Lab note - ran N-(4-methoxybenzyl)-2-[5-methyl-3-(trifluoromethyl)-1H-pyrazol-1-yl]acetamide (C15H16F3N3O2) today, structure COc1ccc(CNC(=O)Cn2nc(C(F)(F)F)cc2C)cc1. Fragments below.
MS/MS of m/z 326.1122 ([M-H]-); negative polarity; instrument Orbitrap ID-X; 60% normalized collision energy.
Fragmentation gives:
major (over 30%) | 68.996 [CF3-]	143.043 [C6H5F2N2-]
moderate (5 to 30%) | 123.036 [C6H4FN2-]	149.033 [C5H4F3N2-]
minor (up to 5%) | 76.019 [C5H2N-]	103.030 [C6H3N2-]	161.033 [C6H4F3N2-]	163.049 [C6H6F3N2-]
